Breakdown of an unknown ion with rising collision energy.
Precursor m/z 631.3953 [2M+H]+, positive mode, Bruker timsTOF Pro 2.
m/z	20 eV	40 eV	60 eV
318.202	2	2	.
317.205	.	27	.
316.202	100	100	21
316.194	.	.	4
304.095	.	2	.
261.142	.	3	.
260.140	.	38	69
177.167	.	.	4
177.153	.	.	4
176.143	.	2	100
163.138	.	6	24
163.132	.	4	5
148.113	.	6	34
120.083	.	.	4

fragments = 316.202 C18H26N3O2+, 163.138 C11H17N+, 148.113 C10H14N+
formula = C18H25N3O2
name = 6-{[(4-tert-butylphenyl)(methyl)amino]methyl}-1,3-dimethyl-1,2,3,4-tetrahydropyrimidine-2,4-dione
smiles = CN(Cc1cc(=O)n(C)c(=O)n1C)c1ccc(C(C)(C)C)cc1
